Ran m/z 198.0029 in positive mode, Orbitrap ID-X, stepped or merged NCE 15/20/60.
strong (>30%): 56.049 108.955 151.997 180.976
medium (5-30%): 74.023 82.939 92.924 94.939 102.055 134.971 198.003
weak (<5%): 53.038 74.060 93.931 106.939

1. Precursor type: [M+H]+
2. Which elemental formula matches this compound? C5H11NO2Se
3. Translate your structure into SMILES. C[Se]CCC(N)C(=O)O
4. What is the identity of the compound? L-selenomethionine
5. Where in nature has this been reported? Homo sapiens, Allium sativum
